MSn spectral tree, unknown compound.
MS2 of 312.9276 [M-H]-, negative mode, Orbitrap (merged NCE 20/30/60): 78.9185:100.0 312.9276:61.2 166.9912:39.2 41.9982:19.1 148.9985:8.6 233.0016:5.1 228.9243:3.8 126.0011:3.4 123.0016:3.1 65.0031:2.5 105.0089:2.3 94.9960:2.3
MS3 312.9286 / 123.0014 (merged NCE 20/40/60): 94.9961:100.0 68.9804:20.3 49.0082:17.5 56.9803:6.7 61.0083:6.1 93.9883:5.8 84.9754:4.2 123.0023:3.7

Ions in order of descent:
C10H6BrN2O3S-, minus C5H3BrO3 gives C5H3N2S-
Which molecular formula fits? C10H7BrN2O3S
Best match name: 5-bromo-N'-(2-thienylcarbonyl)-2-furohydrazide
Structure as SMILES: O=C(NNC(=O)c1cccs1)c1ccc(Br)o1
